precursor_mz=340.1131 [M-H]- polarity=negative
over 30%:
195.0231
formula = C18H19N3O2S
fragments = 195.0231 C8H7N2O2S-
rdbe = 11
smiles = O=C(NCc1nccs1)C1CC(=O)N(c2ccc3c(c2)CCC3)C1
instrument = Bruker timsTOF Pro 2
collision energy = 20 eV
ccs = 200.3
